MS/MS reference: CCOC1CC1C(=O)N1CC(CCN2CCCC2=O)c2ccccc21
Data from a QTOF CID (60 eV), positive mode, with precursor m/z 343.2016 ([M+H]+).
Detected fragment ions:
**++ (5-30%)** 70.0657 [C4H8N+] 91.0541 [C7H7+] 106.0654 [C7H8N+] 117.0577 [C8H7N+] 129.0698 [C10H9+] 144.0814 [C10H10N+] 156.0811 [C11H10N+]
**+++ (>30%)** 98.0604 [C5H8NO+] 118.0653 [C8H8N+] 130.0659 [C9H8N+] 131.0732 [C9H9N+] 146.0968 [C10H12N+]
